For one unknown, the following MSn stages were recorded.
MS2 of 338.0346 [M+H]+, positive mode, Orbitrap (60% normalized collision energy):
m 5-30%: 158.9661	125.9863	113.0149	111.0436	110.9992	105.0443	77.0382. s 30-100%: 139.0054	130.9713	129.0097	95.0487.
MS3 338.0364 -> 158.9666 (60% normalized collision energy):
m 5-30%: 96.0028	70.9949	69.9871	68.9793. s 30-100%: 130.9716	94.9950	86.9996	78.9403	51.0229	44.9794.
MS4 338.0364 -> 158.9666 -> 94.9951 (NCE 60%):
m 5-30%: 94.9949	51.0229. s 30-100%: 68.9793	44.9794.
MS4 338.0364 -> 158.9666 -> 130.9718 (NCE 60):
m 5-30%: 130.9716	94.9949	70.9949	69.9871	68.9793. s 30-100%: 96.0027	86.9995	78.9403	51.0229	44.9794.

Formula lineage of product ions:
C14H13ClN3O3S+ -(C8H9N3O2)-> C6H4ClOS+ -(CO)-> C5H4ClS+
What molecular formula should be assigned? C14H12ClN3O3S
Elucidated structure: COc1ccc(Cl)cc1S(=O)(=O)n1nnc2cc(C)ccc21
